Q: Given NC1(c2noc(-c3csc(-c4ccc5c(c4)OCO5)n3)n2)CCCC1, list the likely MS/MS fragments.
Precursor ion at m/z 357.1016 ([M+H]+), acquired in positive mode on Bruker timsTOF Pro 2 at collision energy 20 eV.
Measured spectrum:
S, above 30% of base peak: m/z 340.078 [C17H14N3O3S+] 339.092 [C17H15N4O2S+] 232.007 84.081 [C5H10N+]
M, 5-30%: m/z 250.018
W, below 5%: m/z 274.029 [C12H8N3O3S+]
CCS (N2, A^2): 192.3
